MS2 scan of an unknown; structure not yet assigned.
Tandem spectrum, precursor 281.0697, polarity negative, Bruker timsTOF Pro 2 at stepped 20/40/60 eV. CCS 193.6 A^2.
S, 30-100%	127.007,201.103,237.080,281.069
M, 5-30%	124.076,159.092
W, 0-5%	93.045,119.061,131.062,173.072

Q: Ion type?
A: [M-H]-
Q: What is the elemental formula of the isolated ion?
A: C13H14ClN2O3-
Q: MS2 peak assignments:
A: 237.080 C12H14ClN2O-, 201.103 C12H13N2O-, 159.092 C10H11N2-, 127.007 C5H4ClN2-, 124.076 C7H10NO-
Q: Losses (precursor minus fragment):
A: CO2 (carbon dioxide) to 237.080
Q: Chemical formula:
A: C13H15ClN2O3
Q: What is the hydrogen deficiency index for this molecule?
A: 7
Q: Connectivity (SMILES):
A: O=C(O)c1cnc(NC2CC(O)C23CCC3)c(Cl)c1
